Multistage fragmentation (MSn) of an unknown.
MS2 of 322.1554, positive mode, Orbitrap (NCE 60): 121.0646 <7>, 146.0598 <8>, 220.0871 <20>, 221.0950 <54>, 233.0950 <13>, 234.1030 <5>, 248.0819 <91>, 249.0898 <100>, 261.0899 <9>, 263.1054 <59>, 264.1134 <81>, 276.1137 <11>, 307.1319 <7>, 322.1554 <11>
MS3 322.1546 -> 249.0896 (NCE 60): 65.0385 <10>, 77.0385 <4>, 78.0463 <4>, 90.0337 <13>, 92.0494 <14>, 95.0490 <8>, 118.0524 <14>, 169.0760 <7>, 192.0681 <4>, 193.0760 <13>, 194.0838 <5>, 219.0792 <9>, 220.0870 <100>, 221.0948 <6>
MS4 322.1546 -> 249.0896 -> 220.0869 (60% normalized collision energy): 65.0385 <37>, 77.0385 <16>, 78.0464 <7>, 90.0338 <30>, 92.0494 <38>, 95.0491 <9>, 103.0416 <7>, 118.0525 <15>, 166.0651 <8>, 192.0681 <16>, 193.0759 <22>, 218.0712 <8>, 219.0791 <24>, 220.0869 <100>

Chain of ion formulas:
C19H20N3O2+ -(C4H9O)-> C15H11N3O+ -(CHO)-> C14H10N3+
Question: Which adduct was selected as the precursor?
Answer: [M+H]+
Question: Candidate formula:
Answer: C19H19N3O2
Question: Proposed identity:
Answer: 3-[2-(4-methoxyphenyl)-1H-imidazo[1,2-a]benzimidazol-1-yl]-1-propanol
Question: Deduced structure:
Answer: COc1ccc(-c2cn3c4ccccc4nc3n2CCCO)cc1
